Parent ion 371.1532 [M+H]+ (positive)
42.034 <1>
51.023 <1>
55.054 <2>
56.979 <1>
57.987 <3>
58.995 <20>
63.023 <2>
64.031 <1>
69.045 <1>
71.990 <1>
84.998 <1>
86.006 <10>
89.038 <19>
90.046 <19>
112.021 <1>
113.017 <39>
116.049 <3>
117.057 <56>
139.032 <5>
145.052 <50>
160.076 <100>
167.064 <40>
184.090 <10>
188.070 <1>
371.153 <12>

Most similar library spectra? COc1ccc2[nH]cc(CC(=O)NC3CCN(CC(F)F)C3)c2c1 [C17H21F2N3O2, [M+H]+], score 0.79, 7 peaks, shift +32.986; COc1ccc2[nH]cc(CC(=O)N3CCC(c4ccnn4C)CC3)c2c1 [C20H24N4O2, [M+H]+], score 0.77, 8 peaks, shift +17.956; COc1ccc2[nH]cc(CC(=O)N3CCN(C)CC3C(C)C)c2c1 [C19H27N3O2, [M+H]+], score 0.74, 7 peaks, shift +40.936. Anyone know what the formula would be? C19H22N4O2S. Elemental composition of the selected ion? C19H23N4O2S+. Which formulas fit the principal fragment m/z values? 167.064 C8H11N2S+; 160.076 C10H10NO+; 145.052 C9H7NO+; 117.057 C8H7N+; 113.017 C4H5N2S+. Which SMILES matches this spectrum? COc1ccc2[nH]cc(CC(=O)NC3CCN(c4nccs4)CC3)c2c1. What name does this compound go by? 2-(5-methoxy-1H-indol-3-yl)-N-[1-(1,3-thiazol-2-yl)piperidin-4-yl]acetamide. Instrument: Orbitrap ID-X, MSn scans merged into one pseudo-MS2. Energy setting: NCE 20/30/40/45/60 merged.
